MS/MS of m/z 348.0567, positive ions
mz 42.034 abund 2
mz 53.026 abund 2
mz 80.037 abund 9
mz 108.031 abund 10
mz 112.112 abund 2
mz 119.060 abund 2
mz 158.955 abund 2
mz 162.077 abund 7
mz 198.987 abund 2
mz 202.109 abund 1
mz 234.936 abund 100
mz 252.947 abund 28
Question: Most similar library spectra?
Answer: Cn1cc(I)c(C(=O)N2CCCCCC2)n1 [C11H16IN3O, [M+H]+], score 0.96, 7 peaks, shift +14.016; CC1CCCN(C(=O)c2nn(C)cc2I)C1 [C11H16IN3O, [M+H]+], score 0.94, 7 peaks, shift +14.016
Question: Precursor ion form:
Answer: [M+H]+
Question: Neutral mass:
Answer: 347.0495
Question: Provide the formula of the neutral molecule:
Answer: C12H18IN3O
Question: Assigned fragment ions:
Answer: 234.936 C5H4IN2O+; 108.031 C5H4N2O+; 80.037 C4H4N2+
Question: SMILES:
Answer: CC1CC(C)CN(C(=O)c2nn(C)cc2I)C1
Question: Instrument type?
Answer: Orbitrap ID-X
Question: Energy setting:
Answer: NCE 60%
